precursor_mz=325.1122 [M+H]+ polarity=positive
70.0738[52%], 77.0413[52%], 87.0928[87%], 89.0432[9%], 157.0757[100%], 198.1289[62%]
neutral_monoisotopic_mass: 324.1045. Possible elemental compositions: C17H16N4OS (+1.4 ppm), C13H21FO6S (+2.0 ppm), C13H16N4O6 (-6.4 ppm), C10H21N4O4PS (+8.7 ppm); 64 CHNOPSFCl formulas within 10 ppm. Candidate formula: C17H16N4OS. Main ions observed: 157.0757 C10H9N2+. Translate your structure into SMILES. O=C(NCc1ccc(-c2ccn[nH]2)cc1)c1cnc(C2CC2)s1. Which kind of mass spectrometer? Bruker timsTOF Pro 2. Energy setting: stepped 20/40/60 eV. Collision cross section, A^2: 204.9.
